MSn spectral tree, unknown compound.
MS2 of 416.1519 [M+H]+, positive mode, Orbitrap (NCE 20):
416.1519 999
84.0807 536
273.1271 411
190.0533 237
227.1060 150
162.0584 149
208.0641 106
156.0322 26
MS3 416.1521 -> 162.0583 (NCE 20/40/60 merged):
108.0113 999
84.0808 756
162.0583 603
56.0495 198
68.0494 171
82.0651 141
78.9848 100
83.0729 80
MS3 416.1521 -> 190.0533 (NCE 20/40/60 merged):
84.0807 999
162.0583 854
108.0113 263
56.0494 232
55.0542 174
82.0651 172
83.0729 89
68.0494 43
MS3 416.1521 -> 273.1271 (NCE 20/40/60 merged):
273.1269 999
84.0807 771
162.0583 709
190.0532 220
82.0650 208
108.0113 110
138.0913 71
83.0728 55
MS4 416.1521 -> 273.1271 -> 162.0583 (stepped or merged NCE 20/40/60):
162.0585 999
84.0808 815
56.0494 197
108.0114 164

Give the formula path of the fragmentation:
C17H27ClN5O3S+ -(C11H15ClN4O)-> C6H12NO2S+
C17H27ClN5O3S+ -(C10H15ClN4)-> C7H12NO3S+
C17H27ClN5O3S+ -(C5H6ClN3)-> C12H21N2O3S+ -(C6H9NO)-> C6H12NO2S+
FORMULA	C17H26ClN5O3S
SMILES	CN(c1ncc(Cl)cn1)C1CCN(C(=O)C2CCN(S(C)(=O)=O)CC2)CC1
